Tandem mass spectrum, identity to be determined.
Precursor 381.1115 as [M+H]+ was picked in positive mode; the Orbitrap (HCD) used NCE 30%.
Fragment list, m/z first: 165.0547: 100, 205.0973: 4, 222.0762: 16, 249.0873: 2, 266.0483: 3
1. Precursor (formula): C17H21N2O6S+
2. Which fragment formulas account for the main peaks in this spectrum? 222.0762 C11H12NO4+, 205.0973 C11H13N2O2+, 165.0547 C9H9O3+
3. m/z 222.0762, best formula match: C11H12NO4+
4. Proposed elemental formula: C17H20N2O6S
5. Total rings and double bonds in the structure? 9
6. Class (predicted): Amino acids, peptides, and analogues
7. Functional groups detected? carboxylic acid, amide, lactam, methoxy, thioether, benzene ring
8. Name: methicillin
9. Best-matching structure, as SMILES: COc1cccc(OC)c1C(=O)NC1C(=O)N2C1SC(C)(C)C2C(=O)O
